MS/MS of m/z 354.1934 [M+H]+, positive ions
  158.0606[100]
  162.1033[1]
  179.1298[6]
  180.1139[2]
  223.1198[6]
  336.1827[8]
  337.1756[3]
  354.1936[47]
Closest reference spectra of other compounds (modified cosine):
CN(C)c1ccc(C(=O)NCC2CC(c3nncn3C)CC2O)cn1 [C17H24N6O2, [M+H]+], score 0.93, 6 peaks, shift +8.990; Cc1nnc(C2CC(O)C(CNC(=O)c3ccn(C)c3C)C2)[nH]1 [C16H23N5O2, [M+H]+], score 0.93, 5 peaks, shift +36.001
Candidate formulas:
C16H24FN5O3 (-0.6 ppm), C19H23N5O2 (+2.7 ppm), C14H24ClN9 (+5.1 ppm), C16H33ClNO3P (-7.2 ppm); 33 CHNOPSFCl formulas within 10 ppm
Molecular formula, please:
C19H23N5O2
Exercise: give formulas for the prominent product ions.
336.1827 C19H22N5O+; 223.1198 C10H15N4O2+; 179.1298 C9H15N4+; 158.0606 C10H8NO+
What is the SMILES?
Cn1cnnc1C1CC(O)C(CNC(=O)c2cn(C)c3ccccc23)C1
Instrument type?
Bruker timsTOF Pro 2
Which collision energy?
20 eV
Collision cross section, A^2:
188.3
